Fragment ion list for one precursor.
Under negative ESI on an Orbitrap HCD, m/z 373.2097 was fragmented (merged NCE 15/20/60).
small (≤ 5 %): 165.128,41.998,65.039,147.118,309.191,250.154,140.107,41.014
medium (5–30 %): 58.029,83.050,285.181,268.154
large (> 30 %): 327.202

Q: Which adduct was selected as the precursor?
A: [M+HCOO]-
Q: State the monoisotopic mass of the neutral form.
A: 328.2111
Q: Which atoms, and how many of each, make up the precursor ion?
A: C16H29N4O6-
Q: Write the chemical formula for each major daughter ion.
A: 268.154 C14H22NO4-; 83.050 C5H7O-; 58.029 C2H4NO-
Q: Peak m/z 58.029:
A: C2H4NO-
Q: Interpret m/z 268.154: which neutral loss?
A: C2H7N3O2
Q: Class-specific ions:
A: 41.998 = cyanate
Q: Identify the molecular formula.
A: C15H28N4O4
Q: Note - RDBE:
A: 4
Q: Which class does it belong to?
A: Organic acids and derivatives > Carboxylic acids and derivatives > Amino acids, peptides, and analogues
Q: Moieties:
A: carboxylic acid; amide; alcohol; guanidine
Q: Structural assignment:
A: CCC(CC)C(NC(C)=O)C1C(N=C(N)N)CC(C(=O)O)C1O
Q: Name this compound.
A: Peramivir
